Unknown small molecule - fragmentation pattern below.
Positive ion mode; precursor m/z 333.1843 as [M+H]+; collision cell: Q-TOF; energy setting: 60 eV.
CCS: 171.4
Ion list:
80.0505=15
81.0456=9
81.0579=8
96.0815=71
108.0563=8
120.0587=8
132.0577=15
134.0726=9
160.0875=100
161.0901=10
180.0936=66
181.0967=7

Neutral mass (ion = [M+H]+): 333.1843 - 1.0073 = 332.1770 Da.
formula_candidates=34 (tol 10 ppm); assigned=C16H21FN6O; error=+2.8 ppm; rdbe=9
Peak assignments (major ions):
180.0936 C9H11FN3+, loss of C7H11N3O
160.0875 C9H10N3+, loss of C7H12FN3O
96.0815 C6H10N+, loss of C10H12FN5O
Formula C16H21FN6O - structure n1cccc(N2CC(F)CC2CN(C)C(=O)CCn2cccn2)n1.
